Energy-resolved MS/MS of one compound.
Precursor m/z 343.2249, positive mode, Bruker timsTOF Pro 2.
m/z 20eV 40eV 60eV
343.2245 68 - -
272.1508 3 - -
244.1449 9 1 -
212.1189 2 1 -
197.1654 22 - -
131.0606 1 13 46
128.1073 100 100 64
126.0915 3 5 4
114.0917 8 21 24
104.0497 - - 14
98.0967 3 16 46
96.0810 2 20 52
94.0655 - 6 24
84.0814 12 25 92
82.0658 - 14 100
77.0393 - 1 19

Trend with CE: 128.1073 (C7H14NO+) dominant early, 82.0658 (C5H8N+) dominant late.
Ion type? [M+H]+
Empirical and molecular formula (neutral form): C18H26N6O
Identify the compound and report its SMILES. COC1CC(CN2CCCC2)N(Cc2nnnn2-c2ccccc2)C1
